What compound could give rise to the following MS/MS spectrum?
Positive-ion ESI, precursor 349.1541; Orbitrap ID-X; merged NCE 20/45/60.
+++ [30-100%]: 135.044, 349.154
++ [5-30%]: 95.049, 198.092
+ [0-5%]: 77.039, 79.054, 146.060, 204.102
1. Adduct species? [M+H]+
2. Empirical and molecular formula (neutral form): C21H20N2O3
3. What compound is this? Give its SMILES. COc1ccccc1C(=O)N1CCC(Oc2cccc3cccnc23)C1
